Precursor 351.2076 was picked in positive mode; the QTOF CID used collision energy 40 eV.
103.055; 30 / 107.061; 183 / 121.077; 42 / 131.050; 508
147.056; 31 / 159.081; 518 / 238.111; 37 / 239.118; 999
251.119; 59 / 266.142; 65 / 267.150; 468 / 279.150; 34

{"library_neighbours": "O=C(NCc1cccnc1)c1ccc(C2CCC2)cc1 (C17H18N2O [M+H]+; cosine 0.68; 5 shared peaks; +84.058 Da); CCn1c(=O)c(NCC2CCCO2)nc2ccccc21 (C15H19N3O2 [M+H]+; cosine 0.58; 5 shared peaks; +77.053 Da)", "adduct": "[M+H]+", "formula": "C22H26N2O2", "fragments": "267.150 C17H19N2O+; 266.142 C17H18N2O+; 251.119 C16H15N2O+; 239.118 C15H15N2O+; 159.081 C11H11O+; 131.050 C9H7O+; 121.077 C7H9N2+; 107.061 C6H7N2+", "name": "4-cyclobutyl-N-{4-[(oxan-4-yl)amino]phenyl}benzamide", "smiles": "O=C(Nc1ccc(NC2CCOCC2)cc1)c1ccc(C2CCC2)cc1"}
